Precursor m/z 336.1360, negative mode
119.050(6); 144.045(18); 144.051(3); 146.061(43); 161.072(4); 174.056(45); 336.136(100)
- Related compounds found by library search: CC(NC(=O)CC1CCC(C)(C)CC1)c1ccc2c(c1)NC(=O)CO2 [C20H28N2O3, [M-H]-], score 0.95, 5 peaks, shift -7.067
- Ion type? [M-H]-
- Neutral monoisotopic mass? 337.1426
- What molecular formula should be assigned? C19H19N3O3
- Top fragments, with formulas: 174.056 C10H8NO2-, 161.072 C9H9N2O-, 146.061 C9H8NO-, 144.045 C9H6NO-, 119.050 C8H7O-
- Any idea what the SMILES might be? CC(NC(=O)C1CC1c1cccnc1)c1ccc2c(c1)NC(=O)CO2
- Which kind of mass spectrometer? Bruker timsTOF Pro 2
- Which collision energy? 20/40/60 eV combined
- CCS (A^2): 182.2
